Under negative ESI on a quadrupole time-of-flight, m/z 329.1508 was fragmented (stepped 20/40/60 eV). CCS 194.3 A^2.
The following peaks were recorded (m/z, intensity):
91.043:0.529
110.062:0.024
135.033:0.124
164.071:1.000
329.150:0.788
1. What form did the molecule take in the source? [M-H]-
2. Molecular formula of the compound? C18H22N2O4
3. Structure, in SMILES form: O=C(OCC)c1cccc(NC(=O)C2(C(=O)NC3CC3)CCC2)c1
